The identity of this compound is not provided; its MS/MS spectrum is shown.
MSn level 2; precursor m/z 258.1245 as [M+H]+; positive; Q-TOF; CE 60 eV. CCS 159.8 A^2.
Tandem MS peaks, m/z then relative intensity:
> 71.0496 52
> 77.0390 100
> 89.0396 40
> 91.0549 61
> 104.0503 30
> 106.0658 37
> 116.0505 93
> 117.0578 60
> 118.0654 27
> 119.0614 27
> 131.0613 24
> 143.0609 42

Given [M+H]+, one obtains M = 258.1245 - 1.0073 = 257.1172 Da.
16 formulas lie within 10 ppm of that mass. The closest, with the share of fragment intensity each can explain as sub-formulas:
C11H16FN3O3 -1.3 ppm, 73%
C14H15N3O2 +3.1 ppm, 100%
C12H20NO3P -3.3 ppm, 69%
C9H16ClN7 +6.4 ppm, 73%
C7H12FN9O +9.1 ppm, 100%
Parsimony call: C14H15N3O2 (+3.1 ppm, RDBE 9) beats C7H12FN9O, which covers the fragments equally but needs more heteroatom kinds.
Sub-formulas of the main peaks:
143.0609 C9H7N2+, loss of C5H9NO2
77.0390 C6H5+, loss of C8H11N3O2; phenyl
71.0496 C4H7O+, loss of C10H9N3O
Explained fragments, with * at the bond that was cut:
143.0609 *c1ccn(-c2ccccc2)n1
77.0390 *c1ccccc1
71.0496 *C1CCCO1
Result: N-(1-phenyl-1H-pyrazol-3-yl)oxolane-2-carboxamide | C14H15N3O2 | O=C(Nc1ccn(-c2ccccc2)n1)C1CCCO1
WARNING: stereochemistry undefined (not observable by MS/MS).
